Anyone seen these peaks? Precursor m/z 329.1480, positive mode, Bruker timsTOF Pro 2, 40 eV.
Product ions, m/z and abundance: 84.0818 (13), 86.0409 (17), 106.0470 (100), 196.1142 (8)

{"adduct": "[M+H]+", "formula": "C16H19F3N2O2", "fragments": "106.0470 C4H6F2N+; 86.0409 C4H5FN+; 84.0818 C5H10N+", "diagnostic_ions": "84.0818 = tetrahydropyridinium (piperidine type)", "groups": "amide; secondary amine; benzene ring; piperidine; pyrrolidine; aryl fluoride", "smiles": "O=C(C1CC(F)(F)CN1)N1CCC(Oc2cccc(F)c2)CC1"}
